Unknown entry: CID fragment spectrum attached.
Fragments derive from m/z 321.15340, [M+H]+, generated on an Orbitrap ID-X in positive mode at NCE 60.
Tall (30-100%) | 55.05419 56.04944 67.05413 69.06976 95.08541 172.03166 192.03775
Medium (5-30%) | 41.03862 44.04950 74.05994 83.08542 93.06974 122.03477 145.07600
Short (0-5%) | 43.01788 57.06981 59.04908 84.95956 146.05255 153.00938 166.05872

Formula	C13H19F3N4O2
Smiles	C(=O)(Nc1ccn(CC(F)(F)F)n1)NC1CCOC(C)(C)C1
